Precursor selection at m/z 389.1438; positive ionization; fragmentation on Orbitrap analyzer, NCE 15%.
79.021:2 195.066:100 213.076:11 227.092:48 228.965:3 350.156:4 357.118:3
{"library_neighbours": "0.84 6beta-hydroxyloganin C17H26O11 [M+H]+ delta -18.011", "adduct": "[M+H]+", "formula": "C17H24O10", "class": "Lipids and lipid-like molecules > Prenol lipids > Terpene glycosides", "np_class": "Terpenoids / Monoterpenoids / Iridoids monoterpenoids", "name": "Verbenalin", "smiles": "COC(=O)C1=COC(OC2OC(CO)C(O)C(O)C2O)C2C(C)CC(=O)C12", "main_family": "Verbenaceae"}
